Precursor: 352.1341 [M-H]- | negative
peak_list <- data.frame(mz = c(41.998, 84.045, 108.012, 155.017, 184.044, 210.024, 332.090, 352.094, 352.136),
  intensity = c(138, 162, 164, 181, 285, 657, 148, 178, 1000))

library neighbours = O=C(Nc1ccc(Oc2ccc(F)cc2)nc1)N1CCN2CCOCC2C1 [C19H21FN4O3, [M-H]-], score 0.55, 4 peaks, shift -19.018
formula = C16H23N3O4S
precursor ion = C16H22N3O4S-
fragments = 210.024 C9H8NO3S-; 184.044 C8H10NO2S-; 155.017 C7H7O2S-; 84.045 C4H6NO-; 41.998 CNO-
smiles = CC(CN1CCCC1=O)NC(=O)NCc1ccc(S(C)(=O)=O)cc1
instrument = Orbitrap ID-X
collision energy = NCE 20
